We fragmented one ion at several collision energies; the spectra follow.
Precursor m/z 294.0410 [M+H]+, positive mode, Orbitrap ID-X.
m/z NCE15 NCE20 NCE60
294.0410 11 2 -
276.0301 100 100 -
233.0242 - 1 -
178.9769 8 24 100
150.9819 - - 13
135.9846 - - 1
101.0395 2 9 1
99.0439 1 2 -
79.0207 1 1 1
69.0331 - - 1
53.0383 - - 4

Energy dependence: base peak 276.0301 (C11H9F3NO2S+) at low CE -> 178.9769 (C6H2F3OS+) at high CE.
- Formula: C11H10F3NO3S
- Predicted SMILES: O=C(NCC1(C(=O)O)CC1)c1cscc1C(F)(F)F
